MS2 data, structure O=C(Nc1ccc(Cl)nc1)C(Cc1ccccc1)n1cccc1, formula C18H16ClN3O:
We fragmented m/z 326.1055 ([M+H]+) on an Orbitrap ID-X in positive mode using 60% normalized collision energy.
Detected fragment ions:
BIG PEAKS [over 30%]: 91.0539 [C7H7+]	168.0806 [C12H10N+]	170.0963 [C12H12N+]
MID-SIZE PEAKS [5 to 30%]: 128.0617	129.0210 [C5H6ClN2+]	153.0696 [C12H9+]	155.0004 [C6H4ClN2O+]	155.0726
